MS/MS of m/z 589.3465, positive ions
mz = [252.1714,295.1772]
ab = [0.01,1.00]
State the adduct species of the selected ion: [2M+H]+. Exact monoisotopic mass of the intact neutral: 294.1692. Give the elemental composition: C14H22N4O3. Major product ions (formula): 295.1772 C14H23N4O3+. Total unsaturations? 6. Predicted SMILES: CC(C)CN1CC(C(=O)NCC(C)c2ncon2)CC1=O. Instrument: Bruker timsTOF Pro 2. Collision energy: 20 eV. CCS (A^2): 241.1.
